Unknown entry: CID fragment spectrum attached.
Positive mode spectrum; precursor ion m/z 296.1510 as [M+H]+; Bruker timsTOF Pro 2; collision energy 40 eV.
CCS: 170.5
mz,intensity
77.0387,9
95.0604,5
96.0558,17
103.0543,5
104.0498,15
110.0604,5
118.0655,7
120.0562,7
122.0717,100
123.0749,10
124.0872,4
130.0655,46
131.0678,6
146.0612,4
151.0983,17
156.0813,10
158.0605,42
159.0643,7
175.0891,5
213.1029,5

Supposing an [M+H]+ ion, M works out to 296.1510 - 1.0073 = 295.1437 Da.
Within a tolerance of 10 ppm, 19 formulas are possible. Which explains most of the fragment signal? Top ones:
C16H17N5O +1.4 ppm, 90%
C13H18FN5O2 -2.5 ppm, 89%
C14H22N3O2P -4.2 ppm, 86%
The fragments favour C16H17N5O (+1.4 ppm; RDBE 11).
Which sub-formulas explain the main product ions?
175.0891 C10H11N2O+, loss of C6H7N3
158.0605 C10H8NO+, loss of C6H10N4
151.0983 C7H11N4+, loss of C9H7NO
130.0655 C9H8N+, loss of C7H10N4O
122.0717 C6H8N3+, loss of C10H10N2O
120.0562 C6H6N3+, loss of C10H12N2O
118.0655 C8H8N+, loss of C8H10N4O
96.0558 C4H6N3+, loss of C12H12N2O
77.0387 C6H5+, loss of C10H13N5O; phenyl
Compound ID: N-[(3-phenyl-1,2-oxazol-5-yl)methyl]-5H,6H,7H,8H-[1,2,4]triazolo[1,5-a]pyridin-6-amine; molecular formula C16H17N5O; SMILES c1ccc(-c2cc(CNC3CCc4ncnn4C3)on2)cc1
